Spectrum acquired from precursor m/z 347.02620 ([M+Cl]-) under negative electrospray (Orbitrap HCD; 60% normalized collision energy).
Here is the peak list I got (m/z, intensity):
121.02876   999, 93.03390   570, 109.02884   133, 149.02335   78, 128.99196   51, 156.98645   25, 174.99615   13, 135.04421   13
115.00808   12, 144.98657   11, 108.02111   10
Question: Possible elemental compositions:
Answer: C16H12N2O3S (-0.2 ppm), C10H17ClF4O2S (-1.9 ppm), C12H15ClF2O5 (-2.6 ppm), C11H12F4N2O2S (+4.0 ppm); 39 CHNOPSFCl formulas within 5 ppm
Question: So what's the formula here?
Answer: C16H12N2O3S
Question: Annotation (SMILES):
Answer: c12cc(NC(=O)C3COc4ccccc4O3)ccc1ncs2
